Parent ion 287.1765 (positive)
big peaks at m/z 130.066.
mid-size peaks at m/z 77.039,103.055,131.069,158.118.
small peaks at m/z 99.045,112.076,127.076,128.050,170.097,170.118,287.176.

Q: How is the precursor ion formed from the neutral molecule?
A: [M+H]+
Q: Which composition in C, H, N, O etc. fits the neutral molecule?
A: C17H22N2O2
Q: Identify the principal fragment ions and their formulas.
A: 158.118 C8H16NO2+; 130.066 C9H8N+; 127.076 C7H11O2+; 112.076 C6H10NO+; 77.039 C6H5+
Q: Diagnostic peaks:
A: 77.039 = phenyl
Q: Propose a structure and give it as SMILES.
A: c1ccc(CN(C)C(=O)C2CC(OCC)C2)c2cc[nH]c12
Q: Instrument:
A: Bruker timsTOF Pro 2
Q: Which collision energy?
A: stepped 20/40/60 eV
